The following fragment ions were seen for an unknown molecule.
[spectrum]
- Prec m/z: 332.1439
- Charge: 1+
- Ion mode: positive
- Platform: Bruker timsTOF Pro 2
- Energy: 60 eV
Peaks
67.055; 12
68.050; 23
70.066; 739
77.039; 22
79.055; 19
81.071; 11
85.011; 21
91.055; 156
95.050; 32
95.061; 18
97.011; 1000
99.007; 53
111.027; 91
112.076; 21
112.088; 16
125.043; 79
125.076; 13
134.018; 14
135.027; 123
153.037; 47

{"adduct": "[M+H]+", "formula": "C17H21N3O2S", "smiles": "C1(c2noc(C3CC3)n2)CCCN1C(=O)CCCc1cccs1"}
